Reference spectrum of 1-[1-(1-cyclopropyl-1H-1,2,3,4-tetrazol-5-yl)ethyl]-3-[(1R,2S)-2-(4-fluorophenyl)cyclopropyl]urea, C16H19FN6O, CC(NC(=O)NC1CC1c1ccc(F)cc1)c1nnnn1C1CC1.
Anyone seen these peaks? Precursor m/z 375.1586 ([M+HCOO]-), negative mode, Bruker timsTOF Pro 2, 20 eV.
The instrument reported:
0-5% at m/z 81.0460	219.0945	286.1366.
5-30% at m/z 178.0734.
30-100% at m/z 150.0680	329.1532.
